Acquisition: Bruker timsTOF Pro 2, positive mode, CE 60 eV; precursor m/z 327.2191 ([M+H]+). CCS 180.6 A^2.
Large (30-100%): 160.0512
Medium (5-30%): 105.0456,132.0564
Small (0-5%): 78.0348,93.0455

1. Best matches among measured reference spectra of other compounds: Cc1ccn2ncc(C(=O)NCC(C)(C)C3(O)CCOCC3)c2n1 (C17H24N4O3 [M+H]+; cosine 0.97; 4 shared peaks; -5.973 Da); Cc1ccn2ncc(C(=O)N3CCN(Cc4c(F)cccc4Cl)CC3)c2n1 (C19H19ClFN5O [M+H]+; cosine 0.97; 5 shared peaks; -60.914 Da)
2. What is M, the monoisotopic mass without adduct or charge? 326.2107
3. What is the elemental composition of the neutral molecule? C19H26N4O
4. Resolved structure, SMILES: Cc1ccn2ncc(C(=O)N3CCCC4(CCCCC4)CC3)c2n1
